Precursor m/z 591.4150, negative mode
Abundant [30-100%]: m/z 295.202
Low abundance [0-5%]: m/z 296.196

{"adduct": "[2M-H]-", "formula": "C16H28N2O3", "instrument": "Bruker timsTOF Pro 2", "collision_energy": "20 eV", "ccs": "243.6"}
